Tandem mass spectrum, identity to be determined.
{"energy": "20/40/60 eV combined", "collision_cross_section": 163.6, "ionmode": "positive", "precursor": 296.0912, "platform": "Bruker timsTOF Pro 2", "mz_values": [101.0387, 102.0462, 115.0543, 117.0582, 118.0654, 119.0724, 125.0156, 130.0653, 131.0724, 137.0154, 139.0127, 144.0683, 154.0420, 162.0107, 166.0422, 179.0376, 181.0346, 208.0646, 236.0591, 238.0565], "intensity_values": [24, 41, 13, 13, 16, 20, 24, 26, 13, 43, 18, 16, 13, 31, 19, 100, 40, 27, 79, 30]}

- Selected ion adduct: [M+H]+
- Formula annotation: C12H14ClN5O2
- Annotated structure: COC(CNC(=O)Cn1cnnn1)c1cccc(Cl)c1
- Name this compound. N-[2-(3-chlorophenyl)-2-methoxyethyl]-2-(1H-1,2,3,4-tetrazol-1-yl)acetamide
